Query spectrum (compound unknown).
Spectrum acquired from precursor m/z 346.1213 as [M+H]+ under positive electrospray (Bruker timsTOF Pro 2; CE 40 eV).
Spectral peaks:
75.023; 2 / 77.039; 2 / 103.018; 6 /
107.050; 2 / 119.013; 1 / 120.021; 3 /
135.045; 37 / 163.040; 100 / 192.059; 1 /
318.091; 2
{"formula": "C19H20ClNO3", "smiles": "CCc1ccc(Cl)c(CC)c1NC(=O)c1cccc(C(=O)OC)c1"}
